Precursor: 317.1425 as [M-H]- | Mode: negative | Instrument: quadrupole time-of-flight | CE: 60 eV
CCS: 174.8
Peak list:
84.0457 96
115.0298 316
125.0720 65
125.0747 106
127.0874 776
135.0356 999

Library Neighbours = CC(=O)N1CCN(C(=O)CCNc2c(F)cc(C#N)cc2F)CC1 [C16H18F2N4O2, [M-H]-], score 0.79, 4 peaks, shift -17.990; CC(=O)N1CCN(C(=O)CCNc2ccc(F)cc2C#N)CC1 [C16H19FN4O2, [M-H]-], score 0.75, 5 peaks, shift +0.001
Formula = C16H19FN4O2
Fragments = 135.0356 C7H4FN2-, 127.0874 C6H11N2O-, 115.0298 C7H3N2-
Name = 4-{[3-(4-acetylpiperazin-1-yl)-3-oxopropyl]amino}-3-fluorobenzonitrile
Smiles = CC(=O)N1CCN(C(=O)CCNc2ccc(C#N)cc2F)CC1
